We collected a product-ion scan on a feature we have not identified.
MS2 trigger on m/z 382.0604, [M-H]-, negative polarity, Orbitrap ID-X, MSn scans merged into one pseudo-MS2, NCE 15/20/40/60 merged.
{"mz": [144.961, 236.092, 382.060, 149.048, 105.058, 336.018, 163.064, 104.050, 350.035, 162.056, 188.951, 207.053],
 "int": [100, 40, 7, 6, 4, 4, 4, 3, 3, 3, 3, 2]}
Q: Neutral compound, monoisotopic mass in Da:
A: 383.0691
Q: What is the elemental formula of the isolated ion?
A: C18H18Cl2NO4-
Q: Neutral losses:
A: C2H6O (ethanol) to 336.018
Q: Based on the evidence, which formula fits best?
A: C18H19Cl2NO4
Q: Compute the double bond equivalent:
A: 9
Q: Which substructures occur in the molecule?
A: ester; methoxy; benzene ring; aryl chloride
Q: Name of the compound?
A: felodipine
Q: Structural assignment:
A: CCOC(=O)C1=C(C)NC(C)=C(C(=O)OC)C1c1cccc(Cl)c1Cl
